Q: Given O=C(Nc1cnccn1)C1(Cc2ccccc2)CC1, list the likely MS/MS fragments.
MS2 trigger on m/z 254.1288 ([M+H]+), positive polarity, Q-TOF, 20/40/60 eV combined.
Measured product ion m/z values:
254.130	100	C15H16N3O+
226.135	3	C14H16N3+
159.081	40	C11H11O+
131.086	51	C10H11+
129.070	12	C10H9+
128.063	5	C10H8+
122.035	3	C5H4N3O+
117.070	9	C9H9+
116.062	18	C9H8+
115.055	15	C9H7+
108.056	2	C5H6N3+
103.055	9	C8H7+
97.040	6
96.056	4	C4H6N3+
91.054	85	C7H7+
77.039	2	C6H5+
CCS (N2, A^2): 162.8
